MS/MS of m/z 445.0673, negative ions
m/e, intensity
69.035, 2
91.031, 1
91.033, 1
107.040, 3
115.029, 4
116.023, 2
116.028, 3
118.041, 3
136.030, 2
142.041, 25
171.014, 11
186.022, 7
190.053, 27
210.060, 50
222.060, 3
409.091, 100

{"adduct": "[M+Cl]-", "candidate_formulas": "C11H20F2N2O12 (-1.3 ppm), C16H16F2N6O3S (+1.5 ppm), C25H21Cl2F (-6.2 ppm), C10H21ClF2N6O5S (+6.9 ppm); 233 CHNOPSFCl formulas within 10 ppm", "formula": "C16H16F2N6O3S", "precursor_ion": "C16H16ClF2N6O3S-", "fragments": "409.091 C16H15F2N6O3S-; 190.053 C8H5FN5-", "neutral_losses": "ClH (hydrogen chloride) to 409.091", "smiles": "COc1ccc(S(=O)(=O)N2CC(Nc3ccc4nnc(C(F)F)n4n3)C2)cc1", "instrument": "Bruker timsTOF Pro 2", "collision_energy": "20/40/60 eV combined", "ccs": "193.4"}
